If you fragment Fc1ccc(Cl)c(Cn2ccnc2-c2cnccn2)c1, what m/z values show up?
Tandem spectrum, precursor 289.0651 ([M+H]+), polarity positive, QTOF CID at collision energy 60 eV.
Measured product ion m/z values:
83.0304 <79> 107.0300 <464> [C7H4F+] 108.0378 <274> [C7H5F+] 116.9911 <156> 123.0004 <31> [C7H4Cl+]
143.0066 <1000> [C7H5ClF+]
